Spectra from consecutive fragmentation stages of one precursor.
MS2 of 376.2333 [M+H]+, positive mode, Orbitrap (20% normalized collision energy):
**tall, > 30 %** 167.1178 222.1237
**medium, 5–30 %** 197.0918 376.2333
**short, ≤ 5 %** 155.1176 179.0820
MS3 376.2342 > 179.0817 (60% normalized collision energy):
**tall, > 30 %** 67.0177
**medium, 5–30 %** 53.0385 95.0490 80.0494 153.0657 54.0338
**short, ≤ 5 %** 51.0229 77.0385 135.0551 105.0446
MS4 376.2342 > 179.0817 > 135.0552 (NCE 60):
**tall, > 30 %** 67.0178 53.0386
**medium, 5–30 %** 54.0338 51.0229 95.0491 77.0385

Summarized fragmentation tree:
C19H30N5O3+ -(C10H19N3O)-> C9H11N2O2+ -(C2H4O)-> C7H7N2O+
Formula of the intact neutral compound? C19H29N5O3. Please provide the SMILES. COCCn1nc(C)c(CN(C)C(=O)c2n[nH]c3c2CC(C)OC3C)c1C.
